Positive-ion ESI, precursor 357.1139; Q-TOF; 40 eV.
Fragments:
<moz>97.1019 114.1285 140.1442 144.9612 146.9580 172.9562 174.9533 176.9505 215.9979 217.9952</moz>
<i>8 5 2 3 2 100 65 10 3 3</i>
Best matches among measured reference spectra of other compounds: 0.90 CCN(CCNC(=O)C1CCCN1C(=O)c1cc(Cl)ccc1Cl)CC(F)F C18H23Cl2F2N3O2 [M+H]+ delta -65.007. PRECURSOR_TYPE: [M+H]+. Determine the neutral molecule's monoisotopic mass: 356.1058. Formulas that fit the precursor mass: C9H21F4N4O2PS (+2.0 ppm), C17H22Cl2N2O2 (+2.2 ppm), C18H19F3O2S (+2.4 ppm), C15H18ClFN4O3 (+4.1 ppm), C14H26Cl2N2O2S (-7.2 ppm); 111 CHNOPSFCl formulas within 10 ppm. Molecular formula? C17H22Cl2N2O2. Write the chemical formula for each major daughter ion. 215.9979 C9H8Cl2NO+, 172.9562 C7H3Cl2O+, 144.9612 C6H3Cl2+, 114.1285 C7H16N+, 97.1019 C7H13+. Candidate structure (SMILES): CC(NC(=O)c1cccc(Cl)c1Cl)C(=O)NC1CCCCCC1.
